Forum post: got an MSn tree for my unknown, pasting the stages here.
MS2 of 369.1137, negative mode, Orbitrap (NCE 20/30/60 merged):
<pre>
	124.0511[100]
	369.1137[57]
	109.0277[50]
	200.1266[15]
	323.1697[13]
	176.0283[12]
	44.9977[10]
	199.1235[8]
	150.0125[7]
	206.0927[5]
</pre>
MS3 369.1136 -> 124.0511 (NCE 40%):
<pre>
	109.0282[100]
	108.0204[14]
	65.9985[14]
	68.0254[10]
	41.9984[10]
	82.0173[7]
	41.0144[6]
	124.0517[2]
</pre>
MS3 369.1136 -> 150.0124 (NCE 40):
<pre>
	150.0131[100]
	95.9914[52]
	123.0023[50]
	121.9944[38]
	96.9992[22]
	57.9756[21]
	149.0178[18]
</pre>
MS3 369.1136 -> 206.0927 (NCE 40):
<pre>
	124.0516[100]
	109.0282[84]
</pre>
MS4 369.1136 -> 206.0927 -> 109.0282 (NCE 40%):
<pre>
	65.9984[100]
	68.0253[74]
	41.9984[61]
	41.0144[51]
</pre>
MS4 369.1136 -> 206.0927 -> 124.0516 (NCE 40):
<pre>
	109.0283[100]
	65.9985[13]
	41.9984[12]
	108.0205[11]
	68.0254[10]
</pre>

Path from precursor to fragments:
C17H17N6O2S- -(C12H11N3OS)-> C5H6N3O-
C17H17N6O2S- -(C11H13N3O2)-> C6H4N3S-
C17H17N6O2S- -(C7H5N3S)-> C10H12N3O2- -(C6H9O)-> C4H3N3O-
C17H17N6O2S- -(C7H5N3S)-> C10H12N3O2- -(C5H6O)-> C5H6N3O-
What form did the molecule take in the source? [M-H]-. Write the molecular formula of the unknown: C17H18N6O2S. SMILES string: COc1cc(NC(=O)C2CCCN(c3ncnc4sccc34)C2)ncn1. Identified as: N-(6-methoxypyrimidin-4-yl)-1-{thieno[2,3-d]pyrimidin-4-yl}piperidine-3-carboxamide.
